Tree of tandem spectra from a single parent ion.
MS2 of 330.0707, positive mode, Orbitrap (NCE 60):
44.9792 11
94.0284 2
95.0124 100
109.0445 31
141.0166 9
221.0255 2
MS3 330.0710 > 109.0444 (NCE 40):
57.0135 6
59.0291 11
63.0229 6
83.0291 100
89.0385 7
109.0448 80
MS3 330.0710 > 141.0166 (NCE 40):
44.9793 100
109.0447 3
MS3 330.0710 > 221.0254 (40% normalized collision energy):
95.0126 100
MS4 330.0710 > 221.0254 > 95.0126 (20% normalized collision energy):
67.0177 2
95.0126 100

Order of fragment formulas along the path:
C16H13FN3O2S+ -(C9H7N3O2S)-> C7H6F+
C16H13FN3O2S+ -(C9H7N3O2)-> C7H6FS+
C16H13FN3O2S+ -(C7H6F)-> C9H7N3O2S+ -(C4H4N3S)-> C5H3O2+
1. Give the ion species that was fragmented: [M+H]+
2. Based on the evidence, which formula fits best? C16H12FN3O2S
3. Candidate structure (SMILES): O=C(Nc1ccc(SCc2ccccc2F)nn1)c1ccco1
